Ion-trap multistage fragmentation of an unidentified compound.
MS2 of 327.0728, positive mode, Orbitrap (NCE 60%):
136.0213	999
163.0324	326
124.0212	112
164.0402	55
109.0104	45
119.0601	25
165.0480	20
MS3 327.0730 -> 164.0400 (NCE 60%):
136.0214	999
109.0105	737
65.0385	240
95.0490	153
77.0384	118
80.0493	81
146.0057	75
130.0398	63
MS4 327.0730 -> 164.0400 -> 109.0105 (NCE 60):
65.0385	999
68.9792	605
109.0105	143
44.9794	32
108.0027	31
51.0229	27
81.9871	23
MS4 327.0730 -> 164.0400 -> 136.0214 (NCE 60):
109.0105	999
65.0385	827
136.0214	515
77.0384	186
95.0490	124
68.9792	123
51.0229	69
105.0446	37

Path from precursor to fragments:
C16H15N4S2+ -(C8H7N2S)-> C8H8N2S+ -(C2H3N2)-> C6H5S+
C16H15N4S2+ -(C8H7N2S)-> C8H8N2S+ -(CH2N)-> C7H6NS+
1. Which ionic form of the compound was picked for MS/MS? [M+H]+
2. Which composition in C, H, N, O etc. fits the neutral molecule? C16H14N4S2
3. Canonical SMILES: c1ccc2c(c1)N=C(NNC1=Nc3ccccc3SC1)CS2
